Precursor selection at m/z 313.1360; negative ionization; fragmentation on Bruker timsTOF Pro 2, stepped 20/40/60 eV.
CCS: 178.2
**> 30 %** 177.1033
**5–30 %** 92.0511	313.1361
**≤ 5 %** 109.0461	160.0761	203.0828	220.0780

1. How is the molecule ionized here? [M-H]-
2. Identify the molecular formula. C18H19FN2O2
3. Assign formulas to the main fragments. 177.1033 C10H13N2O-, 109.0461 C7H6F-, 92.0511 C6H6N-
4. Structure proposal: CC(C)(NC(=O)Cc1ccccc1F)C(=O)Nc1ccccc1
5. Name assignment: 2-[2-(2-fluorophenyl)acetamido]-2-methyl-N-phenylpropanamide
